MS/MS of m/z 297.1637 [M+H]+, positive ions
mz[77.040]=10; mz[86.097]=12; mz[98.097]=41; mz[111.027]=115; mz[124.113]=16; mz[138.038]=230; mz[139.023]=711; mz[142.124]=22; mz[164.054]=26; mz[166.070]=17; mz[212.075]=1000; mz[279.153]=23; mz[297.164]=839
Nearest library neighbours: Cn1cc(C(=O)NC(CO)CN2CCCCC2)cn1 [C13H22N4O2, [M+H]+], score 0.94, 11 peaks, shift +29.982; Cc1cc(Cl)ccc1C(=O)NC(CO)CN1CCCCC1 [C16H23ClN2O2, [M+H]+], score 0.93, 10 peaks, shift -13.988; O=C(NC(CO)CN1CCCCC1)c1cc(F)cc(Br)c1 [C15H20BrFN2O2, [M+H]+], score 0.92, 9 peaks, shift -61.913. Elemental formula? C15H24N2O2S. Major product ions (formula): 212.075 C10H14NO2S+; 139.023 C7H7OS+; 138.038 C7H8NS+; 111.027 C6H7S+; 98.097 C6H12N+. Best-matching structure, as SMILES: C1CCCN(CC(CO)NC(=O)c2csc(C)c2C)C1. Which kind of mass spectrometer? Bruker timsTOF Pro 2. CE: 20/40/60 eV combined. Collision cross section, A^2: 172.2.
